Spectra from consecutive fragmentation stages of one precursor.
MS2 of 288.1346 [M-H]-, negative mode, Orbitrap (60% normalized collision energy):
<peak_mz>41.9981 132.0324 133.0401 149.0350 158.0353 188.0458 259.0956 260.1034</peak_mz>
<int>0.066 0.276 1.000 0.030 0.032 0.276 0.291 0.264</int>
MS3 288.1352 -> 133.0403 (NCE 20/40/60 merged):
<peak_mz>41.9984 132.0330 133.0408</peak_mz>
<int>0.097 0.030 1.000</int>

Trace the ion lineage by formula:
C15H18N3O3- -(C8H13NO2)-> C7H5N2O-
Question: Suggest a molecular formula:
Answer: C15H19N3O3
Question: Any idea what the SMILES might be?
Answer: CCOc1nc2ccc(C(=O)NCC3CCCO3)cc2[nH]1
